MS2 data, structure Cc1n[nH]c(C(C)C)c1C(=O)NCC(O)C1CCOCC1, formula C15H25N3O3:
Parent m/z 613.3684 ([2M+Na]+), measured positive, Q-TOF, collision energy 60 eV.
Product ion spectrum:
- 318.180: 100 <C15H25N3NaO3+>
CCS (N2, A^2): 245.6
